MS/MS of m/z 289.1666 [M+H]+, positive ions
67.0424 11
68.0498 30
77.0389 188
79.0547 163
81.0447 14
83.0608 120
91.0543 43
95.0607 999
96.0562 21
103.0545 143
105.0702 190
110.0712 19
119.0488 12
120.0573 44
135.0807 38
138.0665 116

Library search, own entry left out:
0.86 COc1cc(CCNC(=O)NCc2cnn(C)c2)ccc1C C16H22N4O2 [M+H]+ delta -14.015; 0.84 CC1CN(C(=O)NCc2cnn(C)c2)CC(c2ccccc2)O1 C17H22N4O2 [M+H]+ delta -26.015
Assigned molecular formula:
C15H20N4O2
Best-matching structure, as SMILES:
c1cc(CNC(=O)NCCc2ccccc2OC)n(C)n1
Instrument:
Bruker timsTOF Pro 2
CE:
60 eV
Collision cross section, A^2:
169.2
